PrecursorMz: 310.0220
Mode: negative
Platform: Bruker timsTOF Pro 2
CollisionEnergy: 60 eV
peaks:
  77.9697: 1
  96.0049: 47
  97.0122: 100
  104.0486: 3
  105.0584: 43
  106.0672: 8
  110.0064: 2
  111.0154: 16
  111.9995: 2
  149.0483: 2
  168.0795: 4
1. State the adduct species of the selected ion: [M-H]-
2. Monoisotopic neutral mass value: 311.0286
3. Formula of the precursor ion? C13H12NO4S2-
4. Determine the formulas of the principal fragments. 105.0584 C7H7N-; 97.0122 C5H5S-; 96.0049 C5H4S-
5. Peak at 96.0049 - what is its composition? C5H4S-
6. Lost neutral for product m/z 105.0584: C6H5O4S2
7. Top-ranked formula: C13H13NO4S2
8. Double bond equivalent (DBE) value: 8
9. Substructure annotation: carboxylic acid, aniline nitrogen, sulfonamide, benzene ring, thiophene
10. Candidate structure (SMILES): Cc1ccc(S(=O)(=O)Nc2ccc(C(=O)O)c(C)c2)s1
